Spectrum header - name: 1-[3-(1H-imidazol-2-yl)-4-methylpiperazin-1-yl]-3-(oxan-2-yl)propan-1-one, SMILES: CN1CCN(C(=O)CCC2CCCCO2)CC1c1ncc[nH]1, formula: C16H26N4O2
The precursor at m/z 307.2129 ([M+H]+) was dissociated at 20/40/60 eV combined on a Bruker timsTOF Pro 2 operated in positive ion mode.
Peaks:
* m/z 239.1757 (100)
* m/z 307.2128 (74)
* m/z 141.0917 (42)
* m/z 99.0922 (39)
* m/z 123.0819 (19)
* m/z 97.0673 (19)
* m/z 95.0862 (18)
* m/z 81.0700 (18)
* m/z 167.1296 (17)
* m/z 85.0285 (11)
* m/z 98.0842 (10)
* m/z 84.0685 (5)
CCS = 168.1
